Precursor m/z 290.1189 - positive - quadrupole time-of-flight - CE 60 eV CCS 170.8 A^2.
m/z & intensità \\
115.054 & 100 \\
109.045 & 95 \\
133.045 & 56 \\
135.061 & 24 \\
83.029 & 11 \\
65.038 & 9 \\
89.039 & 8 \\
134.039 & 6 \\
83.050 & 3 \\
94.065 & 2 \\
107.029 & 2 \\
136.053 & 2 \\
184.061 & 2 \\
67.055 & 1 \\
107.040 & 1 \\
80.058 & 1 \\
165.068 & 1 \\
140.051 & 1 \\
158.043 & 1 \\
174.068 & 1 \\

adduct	[M+H]+
candidate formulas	C16H16FNO3 (+0.7 ppm), C11H19N3O4S (+6.9 ppm), C10H21ClFNO5 (+8.3 ppm), C14H15F4NO (+9.2 ppm), C12H12FN7O (+10.0 ppm); 31 CHNOPSFCl formulas within 10 ppm
formula	C16H16FNO3
fragments	135.061 C9H8F+, 133.045 C9H6F+, 115.054 C9H7+, 109.045 C7H6F+, 65.038 C5H5+
diagnostic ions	109.045 = fluorobenzyl
smiles	O=C(O)C12CC(C(=O)NC3CC3c3cccc(F)c3)(C1)C2
